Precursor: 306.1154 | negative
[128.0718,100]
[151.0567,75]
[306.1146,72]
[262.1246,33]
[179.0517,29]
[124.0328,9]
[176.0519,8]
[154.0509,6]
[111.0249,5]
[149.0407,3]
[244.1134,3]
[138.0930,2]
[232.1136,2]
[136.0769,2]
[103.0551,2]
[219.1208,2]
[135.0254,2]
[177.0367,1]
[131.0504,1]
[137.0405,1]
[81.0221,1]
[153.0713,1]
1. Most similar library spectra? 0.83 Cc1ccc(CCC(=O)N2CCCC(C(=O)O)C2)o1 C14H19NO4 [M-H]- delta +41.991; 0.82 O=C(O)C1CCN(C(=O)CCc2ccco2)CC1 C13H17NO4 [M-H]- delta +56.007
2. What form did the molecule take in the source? [M-H]-
3. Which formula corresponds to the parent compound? C16H18FNO4
4. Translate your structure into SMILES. O=C(NC(CC1CC1)C(=O)O)C1COc2cc(F)ccc2C1
5. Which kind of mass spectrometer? Bruker timsTOF Pro 2
6. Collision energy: 20/40/60 eV combined
7. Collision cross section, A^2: 176.9
